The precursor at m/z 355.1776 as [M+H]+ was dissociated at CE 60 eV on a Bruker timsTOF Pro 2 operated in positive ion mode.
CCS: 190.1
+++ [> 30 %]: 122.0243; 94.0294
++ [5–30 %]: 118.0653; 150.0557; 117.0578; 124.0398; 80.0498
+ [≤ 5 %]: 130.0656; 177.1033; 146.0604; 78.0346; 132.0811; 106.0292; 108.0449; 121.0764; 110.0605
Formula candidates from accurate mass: C16H31FO3S2 (+1.3 ppm), C19H22N4O3 (+3.2 ppm), C14H23ClN8O (+5.6 ppm), C18H27ClF4 (-9.7 ppm); 51 CHNOPSFCl formulas within 10 ppm. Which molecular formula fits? C19H22N4O3. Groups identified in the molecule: amide, lactam, pyridine. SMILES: CCOc1ncccc1C(=O)NCC1CC(=O)N(C)C1c1cccnc1.
